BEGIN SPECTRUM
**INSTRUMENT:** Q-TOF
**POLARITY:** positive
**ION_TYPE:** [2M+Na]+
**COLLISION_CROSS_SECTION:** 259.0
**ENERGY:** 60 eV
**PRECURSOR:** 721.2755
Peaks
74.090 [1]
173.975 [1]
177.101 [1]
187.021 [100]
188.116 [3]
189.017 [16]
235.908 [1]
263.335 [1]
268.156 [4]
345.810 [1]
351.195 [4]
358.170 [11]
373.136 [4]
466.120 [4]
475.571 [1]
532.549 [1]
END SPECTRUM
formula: C20H19N3O3
smiles: Cc1onc(-c2ccccn2)c1C(=O)NC1c2ccccc2CCC1O
